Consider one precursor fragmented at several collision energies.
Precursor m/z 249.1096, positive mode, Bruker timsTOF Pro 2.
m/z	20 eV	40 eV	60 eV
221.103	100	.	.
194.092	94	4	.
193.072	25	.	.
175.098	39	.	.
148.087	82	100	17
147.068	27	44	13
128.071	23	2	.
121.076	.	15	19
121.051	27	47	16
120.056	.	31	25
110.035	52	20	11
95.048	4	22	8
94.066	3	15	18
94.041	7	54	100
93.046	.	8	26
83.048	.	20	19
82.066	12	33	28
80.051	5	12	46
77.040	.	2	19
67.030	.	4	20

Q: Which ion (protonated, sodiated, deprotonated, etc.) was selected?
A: [M+H]+
Q: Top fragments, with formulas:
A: 128.071 C6H10NO2+, 95.048 C6H7O+, 94.066 C6H8N+, 83.048 C5H7O+, 82.066 C5H8N+, 80.051 C5H6N+, 77.040 C6H5+
Q: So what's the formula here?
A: C10H12N6O2
Q: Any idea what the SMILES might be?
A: O=C(O)C1CCN(c2cncc3nnnn23)CC1
Q: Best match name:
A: 1-{[1,2,3,4]tetrazolo[1,5-a]pyrazin-5-yl}piperidine-4-carboxylic acid
